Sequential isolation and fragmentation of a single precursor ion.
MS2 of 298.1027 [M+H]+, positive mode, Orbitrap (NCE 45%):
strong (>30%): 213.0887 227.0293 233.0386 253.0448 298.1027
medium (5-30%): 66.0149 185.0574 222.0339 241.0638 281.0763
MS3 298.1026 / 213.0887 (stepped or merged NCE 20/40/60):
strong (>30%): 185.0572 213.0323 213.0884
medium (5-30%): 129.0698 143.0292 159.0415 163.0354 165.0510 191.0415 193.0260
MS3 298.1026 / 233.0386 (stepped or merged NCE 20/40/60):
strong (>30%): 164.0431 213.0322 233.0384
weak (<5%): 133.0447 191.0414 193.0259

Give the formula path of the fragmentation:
C13H14F6N+, minus CH2F3N gives C12H12F3+
C13H14F6N+, minus C2H8FN gives C11H6F5+
{"formula": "C13H13F6N", "smiles": "FC(F)(F)c1cc(C2CCCCN2)cc(C(F)(F)F)c1"}
